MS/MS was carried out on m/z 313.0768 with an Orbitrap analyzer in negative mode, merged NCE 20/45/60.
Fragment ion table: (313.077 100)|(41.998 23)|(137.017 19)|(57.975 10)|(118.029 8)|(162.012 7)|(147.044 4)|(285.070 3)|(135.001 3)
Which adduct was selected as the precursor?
[M-H]-
What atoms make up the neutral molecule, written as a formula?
C15H14N4O2S
What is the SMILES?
COc1cccc(C=NNC(=O)c2c(C)nc3sccn23)c1
